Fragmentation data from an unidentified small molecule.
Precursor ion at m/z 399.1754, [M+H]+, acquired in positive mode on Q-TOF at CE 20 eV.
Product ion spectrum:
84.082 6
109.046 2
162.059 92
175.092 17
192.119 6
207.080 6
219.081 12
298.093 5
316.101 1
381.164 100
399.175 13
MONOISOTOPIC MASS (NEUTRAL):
398.1676
Parent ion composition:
C19H28FN2O4S+
Annotate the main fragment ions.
381.164 C19H26FN2O3S+; 175.092 C12H12F+; 162.059 C6H12NO2S+
Give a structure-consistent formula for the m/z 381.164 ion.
C19H26FN2O3S+
Observed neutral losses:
H2O (water) to 381.164
Hallmark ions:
84.082 = tetrahydropyridinium (piperidine type)
Which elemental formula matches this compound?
C19H27FN2O4S
Degree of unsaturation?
7
What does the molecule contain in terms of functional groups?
amide, alcohol, sulfonamide, benzene ring, piperidine, aryl fluoride
Any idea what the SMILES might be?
CS(=O)(=O)N1CCCCC1C(=O)N1CCC(O)(Cc2ccc(F)cc2)CC1
